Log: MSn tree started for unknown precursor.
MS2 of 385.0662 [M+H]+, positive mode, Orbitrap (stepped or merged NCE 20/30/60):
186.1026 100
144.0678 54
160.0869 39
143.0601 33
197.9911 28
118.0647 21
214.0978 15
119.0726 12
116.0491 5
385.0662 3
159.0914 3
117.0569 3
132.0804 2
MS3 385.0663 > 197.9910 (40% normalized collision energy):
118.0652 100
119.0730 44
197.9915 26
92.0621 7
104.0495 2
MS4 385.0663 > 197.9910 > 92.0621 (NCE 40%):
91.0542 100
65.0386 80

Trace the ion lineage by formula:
C18H18BrN4O+ -(C10H9N3O)-> C8H9BrN+
{"formula": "C18H17BrN4O", "smiles": "CC(Nc1ccc(Br)cc1)C(=O)NN=Cc1c[nH]c2ccccc12"}
